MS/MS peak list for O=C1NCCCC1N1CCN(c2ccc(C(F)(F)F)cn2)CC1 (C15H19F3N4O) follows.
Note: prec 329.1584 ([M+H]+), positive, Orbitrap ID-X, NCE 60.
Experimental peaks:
Peak m/z	Relative intensity	annotation
189.0633	999	C8H8F3N2+
70.0649	820	C4H8N+
215.0791	249	C10H10F3N2+
72.0442	66	C3H6NO+
164.0317	44
216.0745	42	C9H9F3N3+
162.0523	42
232.1056	30	C10H13F3N3+
141.1022	25	C7H13N2O+
125.0150	21
